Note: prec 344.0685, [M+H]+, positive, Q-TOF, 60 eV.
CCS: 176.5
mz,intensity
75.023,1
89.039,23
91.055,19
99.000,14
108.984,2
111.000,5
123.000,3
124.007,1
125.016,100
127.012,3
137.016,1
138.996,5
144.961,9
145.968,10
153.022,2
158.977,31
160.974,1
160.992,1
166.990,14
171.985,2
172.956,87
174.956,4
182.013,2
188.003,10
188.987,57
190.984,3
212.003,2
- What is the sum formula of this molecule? C13H15Cl2N5O2
- Please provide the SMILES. c1cc(Cl)c(Cl)cc1C(C(=O)OC)N(C)Cc1nnn(C)n1
